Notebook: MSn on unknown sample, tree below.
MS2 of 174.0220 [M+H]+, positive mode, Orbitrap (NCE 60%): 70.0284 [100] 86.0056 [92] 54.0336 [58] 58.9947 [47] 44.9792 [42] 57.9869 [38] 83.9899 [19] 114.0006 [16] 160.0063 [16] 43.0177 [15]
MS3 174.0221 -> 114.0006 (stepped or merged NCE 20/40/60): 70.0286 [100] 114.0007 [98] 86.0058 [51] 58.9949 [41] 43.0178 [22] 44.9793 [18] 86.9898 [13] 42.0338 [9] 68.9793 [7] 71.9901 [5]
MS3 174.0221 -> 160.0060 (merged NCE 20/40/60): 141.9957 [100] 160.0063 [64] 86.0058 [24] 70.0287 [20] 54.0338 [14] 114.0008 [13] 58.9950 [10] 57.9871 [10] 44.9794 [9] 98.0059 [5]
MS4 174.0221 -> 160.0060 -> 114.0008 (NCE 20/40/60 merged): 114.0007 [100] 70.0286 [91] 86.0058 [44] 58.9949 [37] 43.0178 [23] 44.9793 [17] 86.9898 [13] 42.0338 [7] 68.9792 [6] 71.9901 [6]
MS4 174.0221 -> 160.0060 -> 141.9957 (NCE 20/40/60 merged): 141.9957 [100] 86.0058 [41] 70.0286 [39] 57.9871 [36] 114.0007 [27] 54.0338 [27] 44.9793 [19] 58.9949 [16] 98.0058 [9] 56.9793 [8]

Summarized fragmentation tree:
C6H8NO3S+ -(C2H4O2)-> C4H4NOS+
C6H8NO3S+ -(CH2)-> C5H6NO3S+ -(CH2O2)-> C4H4NOS+
C6H8NO3S+ -(CH2)-> C5H6NO3S+ -(H2O)-> C5H4NO2S+
Question: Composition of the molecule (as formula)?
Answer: C6H7NO3S
Question: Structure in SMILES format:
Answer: COCc1ncc(C(=O)O)s1
